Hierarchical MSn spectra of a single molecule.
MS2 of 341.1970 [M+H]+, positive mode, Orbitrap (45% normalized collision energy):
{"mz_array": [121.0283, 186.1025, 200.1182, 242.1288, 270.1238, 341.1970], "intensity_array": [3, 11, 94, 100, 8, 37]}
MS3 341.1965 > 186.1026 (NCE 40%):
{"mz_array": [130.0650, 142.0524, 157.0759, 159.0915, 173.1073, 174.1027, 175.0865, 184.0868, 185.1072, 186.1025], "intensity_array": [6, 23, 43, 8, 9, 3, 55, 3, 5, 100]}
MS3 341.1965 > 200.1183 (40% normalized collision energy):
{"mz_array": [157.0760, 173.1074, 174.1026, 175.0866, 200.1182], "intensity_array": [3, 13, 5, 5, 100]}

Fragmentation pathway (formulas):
C19H25N4O2+ -(C8H13NO2)-> C11H12N3+
C19H25N4O2+ -(C7H11NO2)-> C12H14N3+
Formula	C19H24N4O2
Smiles	Cc1cc(C)c2ccc(N3CCOC(C(=O)N4CCCC4)C3)nc2n1
Name	2,4-dimethyl-7-[2-(pyrrolidine-1-carbonyl)morpholin-4-yl]-1,8-naphthyridine
